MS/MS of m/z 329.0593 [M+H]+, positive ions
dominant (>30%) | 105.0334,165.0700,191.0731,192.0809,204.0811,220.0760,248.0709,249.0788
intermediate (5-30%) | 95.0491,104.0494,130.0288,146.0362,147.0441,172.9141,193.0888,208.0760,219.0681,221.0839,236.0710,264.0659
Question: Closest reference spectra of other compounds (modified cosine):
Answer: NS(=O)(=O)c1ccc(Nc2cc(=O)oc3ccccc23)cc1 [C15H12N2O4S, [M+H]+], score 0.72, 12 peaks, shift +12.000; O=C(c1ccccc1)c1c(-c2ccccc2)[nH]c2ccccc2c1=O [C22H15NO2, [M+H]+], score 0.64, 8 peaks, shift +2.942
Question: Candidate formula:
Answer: C16H12N2O4S
Question: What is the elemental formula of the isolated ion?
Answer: C16H13N2O4S+
Question: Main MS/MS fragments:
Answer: 249.0788 C16H11NO2+, 248.0709 C16H10NO2+, 220.0760 C15H10NO+, 192.0809 C14H10N+, 105.0334 C7H5O+
Question: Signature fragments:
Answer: 105.0334 = benzoyl
Question: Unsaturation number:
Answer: 12
Question: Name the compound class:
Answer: Naphthalenes / Naphthoquinones
Question: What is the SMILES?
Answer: NS(=O)(=O)c1ccc(NC2=CC(=O)c3ccccc3C2=O)cc1
Question: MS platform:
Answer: Orbitrap ID-X
Question: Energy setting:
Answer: NCE 60%
